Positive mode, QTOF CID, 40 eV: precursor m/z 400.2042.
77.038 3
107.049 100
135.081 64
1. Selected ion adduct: [M+H]+
2. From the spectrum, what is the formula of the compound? C22H26FN3O3
3. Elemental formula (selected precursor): C22H27FN3O3+
4. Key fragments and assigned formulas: 135.081 C9H11O+; 107.049 C7H7O+
5. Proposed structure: CCOc1ccc(CN2CCN(C(=O)CNC(=O)c3ccccc3F)CC2)cc1
